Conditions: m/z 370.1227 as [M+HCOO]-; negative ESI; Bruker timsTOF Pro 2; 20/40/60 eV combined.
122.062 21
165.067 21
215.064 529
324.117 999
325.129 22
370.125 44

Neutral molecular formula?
C15H17F2N3O3
Major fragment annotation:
324.117 C15H16F2N3O3-, 215.064 C9H9F2N2O2-
Detected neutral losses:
CH2O2 (formic acid from the adduct) to 324.117
Can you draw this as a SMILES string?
Cc1noc(C)c1CNC(=O)NCc1cccc(OC(F)F)c1
